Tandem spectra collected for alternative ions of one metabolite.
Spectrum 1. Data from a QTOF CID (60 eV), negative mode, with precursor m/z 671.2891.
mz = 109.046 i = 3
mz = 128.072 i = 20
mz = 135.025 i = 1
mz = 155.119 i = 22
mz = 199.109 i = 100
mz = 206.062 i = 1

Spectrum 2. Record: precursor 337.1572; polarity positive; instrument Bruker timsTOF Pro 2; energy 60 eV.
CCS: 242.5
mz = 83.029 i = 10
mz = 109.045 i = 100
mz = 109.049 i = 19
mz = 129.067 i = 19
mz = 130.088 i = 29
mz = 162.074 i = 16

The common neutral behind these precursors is 336.1482 from 671.2891 as [2M-H]-, 336.1499 from 337.1572 as [M+H]+.
Assigned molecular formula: C17H21FN2O4. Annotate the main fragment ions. from the [2M-H]- precursor, 199.109 C9H15N2O3-; 155.119 C8H15N2O-; 128.072 C6H10NO2-. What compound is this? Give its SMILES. C(=O)(O)C1CCCN(C(=O)CN(C)C(=O)Cc2cccc(F)c2)C1.
